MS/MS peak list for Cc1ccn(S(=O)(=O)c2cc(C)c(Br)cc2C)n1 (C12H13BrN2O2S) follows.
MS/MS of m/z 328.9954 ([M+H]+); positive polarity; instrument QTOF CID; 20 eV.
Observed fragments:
{"data": {"328.995": [12, "C12H14BrN2O2S+"], "246.943": [55, "C8H8BrO2S+"], "210.988": 17, "182.981": [100, "C8H8Br+"], "104.063": [4, "C8H8+"]}}
